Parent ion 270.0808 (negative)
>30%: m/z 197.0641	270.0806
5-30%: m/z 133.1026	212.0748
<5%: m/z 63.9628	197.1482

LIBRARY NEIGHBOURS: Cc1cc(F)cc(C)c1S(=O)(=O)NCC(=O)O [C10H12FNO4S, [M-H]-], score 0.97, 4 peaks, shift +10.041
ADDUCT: [M-H]-
FORMULA: C12H17NO4S
PRECURSOR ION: C12H16NO4S-
FRAGMENTS: 212.0748 C10H14NO2S-; 197.0641 C10H13O2S-; 133.1026 C10H13-; 63.9628 O2S-
RDBE: 5
SMILES: Cc1cc(C)c(C)c(S(=O)(=O)NCC(=O)O)c1C
INSTRUMENT: Bruker timsTOF Pro 2
COLLISION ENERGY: 20 eV
CCS: 162.3
